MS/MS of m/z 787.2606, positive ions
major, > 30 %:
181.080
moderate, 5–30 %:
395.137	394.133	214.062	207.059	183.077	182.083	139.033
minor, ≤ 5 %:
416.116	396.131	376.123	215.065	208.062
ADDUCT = [2M+H]+
FORMULA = C20H19N5O2S
GROUPS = amide; benzene ring; thiophene; pyrazole
SMILES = CC(C)c1nn(C)c2sc(C(=O)Nc3cccc(Oc4cccnn4)c3)cc12
INSTRUMENT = Bruker timsTOF Pro 2
COLLISION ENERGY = 60 eV
CCS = 280.6
